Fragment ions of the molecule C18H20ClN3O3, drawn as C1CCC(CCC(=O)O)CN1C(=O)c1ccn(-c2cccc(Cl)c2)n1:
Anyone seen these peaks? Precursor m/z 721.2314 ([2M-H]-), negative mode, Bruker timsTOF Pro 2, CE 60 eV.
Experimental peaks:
[150.0111,9],
[177.0227,24] <C9H6ClN2->,
[360.1116,100] <C18H19ClN3O3->
